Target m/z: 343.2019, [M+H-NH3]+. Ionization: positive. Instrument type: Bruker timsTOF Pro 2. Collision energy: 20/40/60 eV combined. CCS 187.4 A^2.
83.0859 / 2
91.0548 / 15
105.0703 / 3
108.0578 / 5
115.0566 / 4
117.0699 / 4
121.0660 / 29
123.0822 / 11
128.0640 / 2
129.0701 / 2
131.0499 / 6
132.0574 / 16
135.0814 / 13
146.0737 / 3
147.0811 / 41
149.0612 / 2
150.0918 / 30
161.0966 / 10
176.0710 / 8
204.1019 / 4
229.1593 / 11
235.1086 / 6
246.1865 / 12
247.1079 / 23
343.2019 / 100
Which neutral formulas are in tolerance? C20H29N3O3 (+0.8 ppm), C18H31F2N3S (+1.4 ppm), C16H33F3NO2P (+3.0 ppm), C15H29F4N3O2 (+4.4 ppm), C20H32ClF2N (+5.7 ppm); 28 CHNOPSFCl formulas within 10 ppm. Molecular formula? C20H29N3O3. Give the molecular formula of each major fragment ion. 247.1079 C13H15N2O3+, 246.1865 C16H24NO+, 150.0918 C9H12NO+, 147.0811 C10H11O+, 135.0814 C9H11O+, 132.0574 C9H8O+, 121.0660 C8H9O+, 91.0548 C7H7+. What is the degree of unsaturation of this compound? 8. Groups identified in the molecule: amide, methoxy, urea, benzene ring. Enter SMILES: COc1ccc2c(c1)CN(C(=O)CCNC(N)=O)C(C1CCCCC1)C2. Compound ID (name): [3-(3-cyclohexyl-7-methoxy-1,2,3,4-tetrahydroisoquinolin-2-yl)-3-oxopropyl]urea.
